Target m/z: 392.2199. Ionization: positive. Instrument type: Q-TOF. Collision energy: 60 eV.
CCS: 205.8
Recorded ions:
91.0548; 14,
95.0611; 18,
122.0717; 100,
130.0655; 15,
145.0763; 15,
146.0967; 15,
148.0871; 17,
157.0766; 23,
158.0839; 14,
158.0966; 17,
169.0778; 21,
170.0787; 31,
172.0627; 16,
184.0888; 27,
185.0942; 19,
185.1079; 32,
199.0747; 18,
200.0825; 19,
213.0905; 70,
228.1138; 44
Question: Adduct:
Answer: [M+H]+
Question: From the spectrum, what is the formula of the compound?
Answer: C21H25N7O
Question: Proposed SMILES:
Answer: CCc1c(NC(=O)N2CCN(c3cnccn3)CC2)cnn1-c1cccc(C)c1
